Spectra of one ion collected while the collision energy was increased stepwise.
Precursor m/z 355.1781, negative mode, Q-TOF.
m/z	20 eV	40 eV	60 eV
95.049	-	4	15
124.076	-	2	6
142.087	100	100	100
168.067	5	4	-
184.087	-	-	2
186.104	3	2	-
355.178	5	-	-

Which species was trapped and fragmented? [M-H]-
Product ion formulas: 142.087 C7H12NO2-, 95.049 C6H7O-
Composition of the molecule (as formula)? C19H24N4O3
Inferred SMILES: C1CC(NC(=O)Nc2cc(C)nn2Cc2ccccc2)CCC1C(=O)O
